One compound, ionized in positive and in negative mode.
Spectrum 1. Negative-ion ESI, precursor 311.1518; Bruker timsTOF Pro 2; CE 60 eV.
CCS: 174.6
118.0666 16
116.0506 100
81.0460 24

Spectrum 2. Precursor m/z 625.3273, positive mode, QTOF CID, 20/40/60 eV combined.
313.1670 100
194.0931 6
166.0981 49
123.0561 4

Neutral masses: 312.1591 from 311.1518 as [M-H]-, 312.1600 from 625.3273 as [2M+H]+.
- What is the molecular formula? C17H20N4O2
- Fragment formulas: from the [M-H]- precursor, 118.0666 C8H8N-; 116.0506 C8H6N-; 81.0460 C4H5N2-
- Best-matching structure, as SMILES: Cc1nccn1CC(=O)NC(C)C(=O)N1CCc2ccccc21
